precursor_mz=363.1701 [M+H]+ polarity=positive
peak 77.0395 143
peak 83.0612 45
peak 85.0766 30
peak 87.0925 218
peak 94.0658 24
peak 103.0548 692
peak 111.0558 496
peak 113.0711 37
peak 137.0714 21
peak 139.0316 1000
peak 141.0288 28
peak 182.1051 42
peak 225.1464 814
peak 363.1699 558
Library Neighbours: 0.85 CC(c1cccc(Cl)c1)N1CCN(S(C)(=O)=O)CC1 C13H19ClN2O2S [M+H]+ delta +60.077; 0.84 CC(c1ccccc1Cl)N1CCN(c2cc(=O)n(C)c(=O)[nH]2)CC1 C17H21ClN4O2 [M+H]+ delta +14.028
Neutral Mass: 362.1622
Candidate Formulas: C15H27F4O3P (-1.6 ppm), C17H23ClN6O (+1.8 ppm), C16H27ClN2O5 (+5.5 ppm), C14H23FN4O6 (+7.3 ppm); 75 CHNOPSFCl formulas within 10 ppm
Formula: C17H23ClN6O
Smiles: c1ccc(Cl)c(C(C)N2CCN(C(=O)c3cn(CCN)nn3)CC2)c1
Instrument: Bruker timsTOF Pro 2
Collision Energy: stepped 20/40/60 eV
Ccs: 190.2
